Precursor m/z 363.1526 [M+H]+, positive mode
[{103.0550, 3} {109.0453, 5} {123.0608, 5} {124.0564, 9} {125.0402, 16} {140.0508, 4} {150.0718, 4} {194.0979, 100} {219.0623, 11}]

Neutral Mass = 362.1442
Formula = C19H20F2N2O3
Fragments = 194.0979 C11H13FNO+, 150.0718 C9H9FN+, 140.0508 C7H7FNO+, 125.0402 C7H6FO+, 109.0453 C7H6F+
Diagnostic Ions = 109.0453 = fluorobenzyl
Smiles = O=C(NCc1ccc(O)c(F)c1)C(c1ccccc1F)N1CCOCC1
Name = N-[(3-fluoro-4-hydroxyphenyl)methyl]-2-(2-fluorophenyl)-2-(morpholin-4-yl)acetamide
Instrument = Bruker timsTOF Pro 2
Collision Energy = 40 eV
Ccs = 184.4
